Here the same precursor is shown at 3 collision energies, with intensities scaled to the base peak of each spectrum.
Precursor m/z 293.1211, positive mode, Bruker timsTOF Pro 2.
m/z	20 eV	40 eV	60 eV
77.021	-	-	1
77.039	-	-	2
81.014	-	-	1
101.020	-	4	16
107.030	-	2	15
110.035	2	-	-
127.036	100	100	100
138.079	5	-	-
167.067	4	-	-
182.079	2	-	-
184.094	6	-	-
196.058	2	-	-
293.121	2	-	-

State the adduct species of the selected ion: [M+H]+
Interpreted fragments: 127.036 C7H5F2+
Top-ranked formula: C14H14F2N4O
Predicted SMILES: Cc1n[nH]nc1C(=O)N(Cc1ccc(F)cc1F)C1CC1
Name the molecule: N-cyclopropyl-N-[(2,4-difluorophenyl)methyl]-5-methyl-2H-1,2,3-triazole-4-carboxamide
